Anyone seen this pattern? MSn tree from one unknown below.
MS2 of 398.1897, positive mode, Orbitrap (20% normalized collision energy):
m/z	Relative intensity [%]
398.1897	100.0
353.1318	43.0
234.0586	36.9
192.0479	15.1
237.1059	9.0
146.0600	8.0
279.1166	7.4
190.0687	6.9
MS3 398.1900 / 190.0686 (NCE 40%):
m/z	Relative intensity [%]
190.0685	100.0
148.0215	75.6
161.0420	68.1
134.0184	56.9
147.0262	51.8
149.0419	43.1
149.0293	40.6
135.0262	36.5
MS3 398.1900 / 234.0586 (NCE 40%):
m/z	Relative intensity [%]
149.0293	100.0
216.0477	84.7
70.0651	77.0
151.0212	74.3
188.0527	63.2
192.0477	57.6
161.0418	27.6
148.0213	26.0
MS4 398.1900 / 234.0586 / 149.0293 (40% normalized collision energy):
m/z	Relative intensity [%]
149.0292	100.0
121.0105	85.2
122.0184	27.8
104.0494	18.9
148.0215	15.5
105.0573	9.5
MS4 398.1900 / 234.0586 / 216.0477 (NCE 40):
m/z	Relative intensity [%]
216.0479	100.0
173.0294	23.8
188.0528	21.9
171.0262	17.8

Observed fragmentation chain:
C22H28N3O2S+, minus C11H16N2O2 gives C11H12NS+
C22H28N3O2S+, minus C10H16N2 gives C12H12NO2S+, minus C4H5O2 gives C8H7NS+
C22H28N3O2S+, minus C10H16N2 gives C12H12NO2S+, minus H2O gives C12H10NOS+
adduct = [M+H]+
formula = C22H27N3O2S
smiles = CCNC(C)CNC(=O)c1ccccc1SCC(=O)N1CCc2ccccc21
